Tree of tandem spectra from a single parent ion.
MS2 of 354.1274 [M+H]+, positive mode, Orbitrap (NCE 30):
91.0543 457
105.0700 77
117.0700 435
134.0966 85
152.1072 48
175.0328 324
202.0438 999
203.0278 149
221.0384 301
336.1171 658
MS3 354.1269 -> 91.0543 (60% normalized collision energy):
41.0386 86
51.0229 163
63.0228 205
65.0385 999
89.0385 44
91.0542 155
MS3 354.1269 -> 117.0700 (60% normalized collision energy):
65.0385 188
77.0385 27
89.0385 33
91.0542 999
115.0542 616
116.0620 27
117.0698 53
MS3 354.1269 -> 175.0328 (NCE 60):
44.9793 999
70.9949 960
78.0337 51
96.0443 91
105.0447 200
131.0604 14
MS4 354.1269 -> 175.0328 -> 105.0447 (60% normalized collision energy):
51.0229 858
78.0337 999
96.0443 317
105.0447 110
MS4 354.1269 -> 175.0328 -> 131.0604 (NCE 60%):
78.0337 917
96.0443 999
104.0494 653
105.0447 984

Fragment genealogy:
C19H20N3O2S+ -(C12H13N3O2S)-> C7H7+
C19H20N3O2S+ -(C10H11N3O2S)-> C9H9+
C19H20N3O2S+ -(C10H13NO2)-> C9H7N2S+ -(CS)-> C8H7N2+
Q: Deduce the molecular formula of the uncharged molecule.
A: C19H19N3O2S
Q: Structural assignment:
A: O=C(Cc1csc(-c2ccccn2)n1)NC(CO)Cc1ccccc1
